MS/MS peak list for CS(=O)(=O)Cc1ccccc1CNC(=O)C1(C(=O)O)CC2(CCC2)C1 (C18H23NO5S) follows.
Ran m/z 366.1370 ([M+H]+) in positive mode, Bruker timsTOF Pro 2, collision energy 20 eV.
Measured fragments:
366.1376 : 5 <C18H24NO5S+>;
348.1275 : 19 <C18H22NO4S+>;
320.1322 : 100 <C17H22NO3S+>;
240.1391 : 5 <C16H18NO+>;
183.0479 : 22 <C9H11O2S+>;
119.0499 : 5 <C8H7O+>
